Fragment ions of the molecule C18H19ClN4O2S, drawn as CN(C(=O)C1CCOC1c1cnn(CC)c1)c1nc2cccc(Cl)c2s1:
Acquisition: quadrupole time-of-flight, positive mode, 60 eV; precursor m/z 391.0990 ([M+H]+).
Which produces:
81.0455	44	C4H5N2+
92.0501	20	C6H6N+
95.0247	16	C4H3N2O+
95.0612	17	C5H7N2+
97.0302	30
109.0766	66	C6H9N2+
119.0611	34	C7H7N2+
137.1078	16	C8H13N2+
157.9830	23
164.0407	16	C8H8N2S+
183.9862	80	C10H2NOS+
199.0096	100	C8H8ClN2S+
